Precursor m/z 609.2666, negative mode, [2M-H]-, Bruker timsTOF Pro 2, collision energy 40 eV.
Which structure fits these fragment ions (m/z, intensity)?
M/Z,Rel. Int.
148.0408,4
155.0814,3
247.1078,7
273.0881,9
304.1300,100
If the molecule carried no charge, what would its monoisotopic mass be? 305.1376. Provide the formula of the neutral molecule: C15H19N3O4. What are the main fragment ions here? 304.1300 C15H18N3O4-, 273.0881 C14H13N2O4-, 247.1078 C13H15N2O3-. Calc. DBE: 8. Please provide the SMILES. CCCN(CC(=O)NC)C(=O)c1ccc2c(c1)NC(=O)CO2.
